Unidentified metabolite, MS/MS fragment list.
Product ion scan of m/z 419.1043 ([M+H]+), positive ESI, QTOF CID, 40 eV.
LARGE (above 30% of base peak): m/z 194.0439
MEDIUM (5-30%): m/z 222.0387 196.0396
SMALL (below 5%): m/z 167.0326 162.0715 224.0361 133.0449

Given [M+H]+, one obtains M = 419.1043 - 1.0073 = 418.0970 Da.
Elemental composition C21H17F3N2O2S (+1.8 ppm, RDBE 13), picked from 256 formulas within 10 ppm.
Main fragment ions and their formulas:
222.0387 C11H9FNOS+, loss of C10H9F2NO
194.0439 C10H9FNS+, loss of C11H9F2NO2
162.0715 C10H9FN+, loss of C11H9F2NO2S
Assign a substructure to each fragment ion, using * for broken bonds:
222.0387 *Cn1c(-c2ccc(F)cc2)c(C)sc1=O
What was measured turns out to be Cc1sc(=O)n(CC(=O)N2CCCc3c(F)cc(F)cc32)c1-c1ccc(F)cc1, i.e. C21H17F3N2O2S.
